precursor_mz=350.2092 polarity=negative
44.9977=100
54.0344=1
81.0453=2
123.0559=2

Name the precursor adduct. [M+HCOO]-. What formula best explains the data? C17H27N3O2. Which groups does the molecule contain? amide; alcohol; pyrazole. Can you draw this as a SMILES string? Cn1nccc1C1(O)CN(C(=O)CCCC2CCCCC2)C1. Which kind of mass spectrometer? Orbitrap ID-X. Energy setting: NCE 60%.
